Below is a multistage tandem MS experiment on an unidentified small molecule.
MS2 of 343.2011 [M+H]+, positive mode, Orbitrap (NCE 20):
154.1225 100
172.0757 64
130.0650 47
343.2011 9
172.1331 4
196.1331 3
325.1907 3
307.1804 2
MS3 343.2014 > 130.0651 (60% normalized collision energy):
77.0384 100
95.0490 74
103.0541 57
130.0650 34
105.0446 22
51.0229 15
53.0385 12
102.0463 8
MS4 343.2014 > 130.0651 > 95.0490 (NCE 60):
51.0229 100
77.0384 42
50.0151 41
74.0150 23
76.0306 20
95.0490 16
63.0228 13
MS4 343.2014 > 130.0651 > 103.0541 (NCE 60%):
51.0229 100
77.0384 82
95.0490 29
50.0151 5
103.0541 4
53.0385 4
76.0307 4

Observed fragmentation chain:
C20H27N2O3+ -(C11H19NO3)-> C9H8N+ -(CHN)-> C8H7+
What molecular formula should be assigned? C20H26N2O3. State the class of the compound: Amino acids, peptides, and analogues. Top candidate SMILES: O=C(O)CC1(CNC(=O)CCc2c[nH]c3ccccc23)CCCCC1.
